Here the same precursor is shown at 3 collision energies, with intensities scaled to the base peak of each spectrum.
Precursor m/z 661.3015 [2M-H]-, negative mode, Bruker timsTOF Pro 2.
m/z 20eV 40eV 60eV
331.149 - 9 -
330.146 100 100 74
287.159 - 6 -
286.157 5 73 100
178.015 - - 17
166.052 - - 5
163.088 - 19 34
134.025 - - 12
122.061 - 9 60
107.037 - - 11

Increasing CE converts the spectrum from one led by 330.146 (C17H20N3O4-) to one led by 286.157 (C16H20N3O2-).
FRAGMENTS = 330.146 C17H20N3O4-; 286.157 C16H20N3O2-; 178.015 C8H4NO4-; 163.088 C9H11N2O-; 134.025 C7H4NO2-; 122.061 C7H8NO-
FORMULA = C17H21N3O4
SMILES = COc1cc(NC(=O)CCc2c(C)nn(C)c2C)ccc1C(=O)O
NAME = 2-methoxy-4-[3-(1,3,5-trimethyl-1H-pyrazol-4-yl)propanamido]benzoic acid
